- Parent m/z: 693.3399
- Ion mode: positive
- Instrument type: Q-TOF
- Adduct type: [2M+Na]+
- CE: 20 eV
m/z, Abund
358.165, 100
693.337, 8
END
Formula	C16H22FN5O2
Precursor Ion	C32H44F2N10NaO4+
Fragments	358.165 C16H22FN5NaO2+
